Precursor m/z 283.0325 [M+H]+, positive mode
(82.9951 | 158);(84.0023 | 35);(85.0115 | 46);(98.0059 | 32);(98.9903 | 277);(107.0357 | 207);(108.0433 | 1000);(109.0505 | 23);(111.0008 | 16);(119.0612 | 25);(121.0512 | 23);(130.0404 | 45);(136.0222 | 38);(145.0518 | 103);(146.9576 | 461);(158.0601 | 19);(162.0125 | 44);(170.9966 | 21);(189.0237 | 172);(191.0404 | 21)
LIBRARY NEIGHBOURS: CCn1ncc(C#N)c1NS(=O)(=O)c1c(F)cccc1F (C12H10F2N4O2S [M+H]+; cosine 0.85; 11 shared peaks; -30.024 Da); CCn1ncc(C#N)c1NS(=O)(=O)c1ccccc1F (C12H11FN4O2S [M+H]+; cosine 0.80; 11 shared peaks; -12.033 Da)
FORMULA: C10H10N4O2S2
SMILES: CCn1ncc(C#N)c1NS(=O)(=O)c1cccs1
INSTRUMENT: Bruker timsTOF Pro 2
COLLISION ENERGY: 40 eV
